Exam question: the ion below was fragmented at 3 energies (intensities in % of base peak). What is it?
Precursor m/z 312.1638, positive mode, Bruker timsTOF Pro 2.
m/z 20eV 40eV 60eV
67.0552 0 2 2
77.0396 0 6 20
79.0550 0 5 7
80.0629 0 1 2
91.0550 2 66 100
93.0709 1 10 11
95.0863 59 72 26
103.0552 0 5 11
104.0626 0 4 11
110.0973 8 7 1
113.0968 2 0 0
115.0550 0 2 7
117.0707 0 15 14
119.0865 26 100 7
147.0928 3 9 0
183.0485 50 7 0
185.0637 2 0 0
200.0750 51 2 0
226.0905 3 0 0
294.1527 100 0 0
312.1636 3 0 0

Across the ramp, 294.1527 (C16H24NO2S+) is the base peak at the low end and 91.0550 (C7H7+) at the high end.
What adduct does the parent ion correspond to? [M+H]+
Which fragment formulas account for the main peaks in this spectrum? 294.1527 C16H24NO2S+; 200.0750 C9H14NO2S+; 183.0485 C9H11O2S+; 119.0865 C9H11+; 117.0707 C9H9+; 104.0626 C8H8+; 103.0552 C8H7+; 95.0863 C7H11+
Provide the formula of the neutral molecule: C16H25NO3S
Q: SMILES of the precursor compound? CC(C)c1cccc(S(=O)(=O)NC2CCCC2(C)CO)c1
